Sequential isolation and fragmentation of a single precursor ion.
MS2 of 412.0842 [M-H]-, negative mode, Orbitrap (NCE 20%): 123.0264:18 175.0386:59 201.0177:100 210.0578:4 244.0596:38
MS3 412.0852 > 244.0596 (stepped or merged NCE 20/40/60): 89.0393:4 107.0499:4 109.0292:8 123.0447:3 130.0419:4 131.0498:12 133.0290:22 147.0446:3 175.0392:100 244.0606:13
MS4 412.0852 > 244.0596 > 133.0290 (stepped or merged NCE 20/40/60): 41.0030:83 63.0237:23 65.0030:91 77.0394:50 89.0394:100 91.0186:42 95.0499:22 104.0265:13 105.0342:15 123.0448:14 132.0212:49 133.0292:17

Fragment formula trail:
C21H18NO6S- -(C8H8O2S)-> C13H10NO4- -(C5H5NO2)-> C8H5O2-
formula	C21H19NO6S
class	Organic acids and derivatives / Carboxylic acids and derivatives
smiles	O=C(Cc1cc(=O)oc2cc(O)ccc12)NC(CSCc1ccccc1)C(=O)O
name	EiM07-29661
